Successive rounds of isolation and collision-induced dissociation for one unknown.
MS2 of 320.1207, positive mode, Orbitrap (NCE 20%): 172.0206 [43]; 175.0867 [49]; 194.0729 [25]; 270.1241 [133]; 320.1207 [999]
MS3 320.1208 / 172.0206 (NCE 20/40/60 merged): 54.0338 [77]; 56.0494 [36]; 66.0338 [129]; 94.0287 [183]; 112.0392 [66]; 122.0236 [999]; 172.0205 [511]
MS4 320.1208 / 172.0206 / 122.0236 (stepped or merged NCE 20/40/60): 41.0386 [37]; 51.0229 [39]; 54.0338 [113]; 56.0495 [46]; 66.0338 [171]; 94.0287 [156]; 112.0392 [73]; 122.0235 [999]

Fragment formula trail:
C16H16F2N3O2+, minus C9H12N2 gives C7H4F2NO2+, minus CF2 gives C6H4NO2+
Adduct	[M+H]+
Formula	C16H15F2N3O2
Smiles	O=C(c1ccc(OC(F)F)nc1)N1CCCC1c1ccncc1
